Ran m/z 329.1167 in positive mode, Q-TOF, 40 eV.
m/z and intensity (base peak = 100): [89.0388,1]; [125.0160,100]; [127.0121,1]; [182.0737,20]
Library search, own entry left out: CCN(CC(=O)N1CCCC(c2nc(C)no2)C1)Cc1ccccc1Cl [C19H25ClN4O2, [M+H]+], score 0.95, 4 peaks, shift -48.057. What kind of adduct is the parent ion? [M+H]+. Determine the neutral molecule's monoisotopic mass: 328.1091. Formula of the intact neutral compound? C17H17ClN4O. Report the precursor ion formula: C17H18ClN4O+. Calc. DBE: 11. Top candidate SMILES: CCN(Cc1cccc(Cl)c1)Cc1nc(-c2ccccn2)no1.
